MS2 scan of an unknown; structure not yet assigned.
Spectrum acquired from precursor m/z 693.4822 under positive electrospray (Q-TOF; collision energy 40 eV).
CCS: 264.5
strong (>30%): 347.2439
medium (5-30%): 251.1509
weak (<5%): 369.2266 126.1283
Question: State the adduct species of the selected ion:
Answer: [2M+H]+
Question: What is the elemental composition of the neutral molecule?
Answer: C19H30N4O2
Question: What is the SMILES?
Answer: Cc1[nH]ncc1CCCNC(=O)C1CC(=O)N(C2CCC(C)CC2)C1
